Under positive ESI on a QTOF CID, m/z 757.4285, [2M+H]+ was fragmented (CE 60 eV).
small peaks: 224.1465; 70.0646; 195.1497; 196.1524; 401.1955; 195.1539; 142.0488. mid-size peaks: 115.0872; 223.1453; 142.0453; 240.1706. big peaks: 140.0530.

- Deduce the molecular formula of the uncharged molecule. C19H30N4O2S
- Interpreted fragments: 240.1706 C12H22N3O2+, 195.1497 C11H19N2O+, 140.0530 C7H10NS+, 115.0872 C5H11N2O+, 70.0646 C4H8N+
- Can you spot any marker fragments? 70.0646 = pyrrolinium (proline/pyrrolidine immonium)
- SMILES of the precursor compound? Cc1nc(C)c(C(C)NC(=O)C2CCCN2C(=O)NC2CCCCC2)s1
